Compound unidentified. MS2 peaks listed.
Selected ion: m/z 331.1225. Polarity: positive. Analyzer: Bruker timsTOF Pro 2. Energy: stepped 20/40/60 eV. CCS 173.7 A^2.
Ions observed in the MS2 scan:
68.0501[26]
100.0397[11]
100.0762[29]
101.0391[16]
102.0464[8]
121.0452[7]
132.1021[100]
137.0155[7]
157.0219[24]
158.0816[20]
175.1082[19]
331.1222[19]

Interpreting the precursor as [M+H]+ gives M = 331.1225 - 1.0073, i.e. 330.1152 Da.
Mass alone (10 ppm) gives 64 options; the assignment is C15H20ClFN2O3, error +1.7 ppm, RDBE 6.
Diagnostic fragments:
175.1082 C7H15N2O3+, loss of C8H6ClF
158.0816 C7H12NO3+, loss of C8H9ClFN
157.0219 C8H7ClF+, loss of C7H14N2O3
132.1021 C6H14NO2+, loss of C9H7ClFNO
102.0464 C8H6+, loss of C7H15ClFN2O3
101.0391 C8H5+, loss of C7H16ClFN2O3
100.0762 C5H10NO+, loss of C10H11ClFNO2
100.0397 C4H6NO2+, loss of C11H15ClFNO
68.0501 C4H6N+, loss of C11H15ClFNO3
Result: (3R,4S)-N-[1-(2-chloro-6-fluorophenyl)ethyl]-3,4-dimethoxypyrrolidine-1-carboxamide | C15H20ClFN2O3 | COC1CN(C(=O)NC(C)c2c(F)cccc2Cl)CC1OC
